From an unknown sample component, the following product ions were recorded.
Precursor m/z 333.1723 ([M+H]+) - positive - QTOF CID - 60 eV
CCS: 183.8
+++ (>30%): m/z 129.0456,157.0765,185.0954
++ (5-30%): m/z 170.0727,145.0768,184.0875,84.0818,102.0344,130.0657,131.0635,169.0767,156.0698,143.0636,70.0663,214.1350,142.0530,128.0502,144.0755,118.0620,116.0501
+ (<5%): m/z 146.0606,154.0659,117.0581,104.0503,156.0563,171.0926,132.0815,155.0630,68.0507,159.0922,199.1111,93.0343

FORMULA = C20H20N4O
SMILES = CC(c1nc2ccccc2o1)N1CCN(c2ccccc2C#N)CC1
